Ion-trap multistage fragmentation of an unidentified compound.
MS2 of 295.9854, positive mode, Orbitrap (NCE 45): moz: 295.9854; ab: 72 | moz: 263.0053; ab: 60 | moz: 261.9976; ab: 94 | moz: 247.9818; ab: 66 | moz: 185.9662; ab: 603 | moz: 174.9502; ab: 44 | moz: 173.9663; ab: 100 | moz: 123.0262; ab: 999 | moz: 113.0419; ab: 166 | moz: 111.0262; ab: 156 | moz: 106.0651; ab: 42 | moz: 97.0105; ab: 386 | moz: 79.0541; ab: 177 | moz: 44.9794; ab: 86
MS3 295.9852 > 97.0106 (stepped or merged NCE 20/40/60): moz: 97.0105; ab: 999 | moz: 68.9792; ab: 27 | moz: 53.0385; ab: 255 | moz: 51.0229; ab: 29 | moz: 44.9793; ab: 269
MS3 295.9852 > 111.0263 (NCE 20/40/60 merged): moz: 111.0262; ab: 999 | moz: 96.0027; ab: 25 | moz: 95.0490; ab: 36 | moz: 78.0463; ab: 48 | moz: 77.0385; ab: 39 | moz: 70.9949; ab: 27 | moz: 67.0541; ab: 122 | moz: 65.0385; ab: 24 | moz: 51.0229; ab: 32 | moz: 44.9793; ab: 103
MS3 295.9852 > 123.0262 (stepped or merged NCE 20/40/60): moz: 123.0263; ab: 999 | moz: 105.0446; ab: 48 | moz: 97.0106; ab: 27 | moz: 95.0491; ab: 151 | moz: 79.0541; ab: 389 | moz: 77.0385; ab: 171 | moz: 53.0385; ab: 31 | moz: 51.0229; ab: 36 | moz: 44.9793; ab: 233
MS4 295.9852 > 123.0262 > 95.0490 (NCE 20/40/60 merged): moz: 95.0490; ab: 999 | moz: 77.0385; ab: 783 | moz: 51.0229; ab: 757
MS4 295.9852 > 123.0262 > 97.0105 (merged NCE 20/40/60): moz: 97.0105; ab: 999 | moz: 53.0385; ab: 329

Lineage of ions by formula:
C11H11BrN3S+ -(C6H6BrN3)-> C5H5S+
C11H11BrN3S+ -(C5H4BrN3)-> C6H7S+
C11H11BrN3S+ -(C4H4BrN3)-> C7H7S+ -(C2H2)-> C5H5S+
Give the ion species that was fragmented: [M+H-H2O]+
MolecularFormula: C11H12BrN3OS
Structure, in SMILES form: Cc1ccsc1C(O)CNc1ncc(Br)cn1
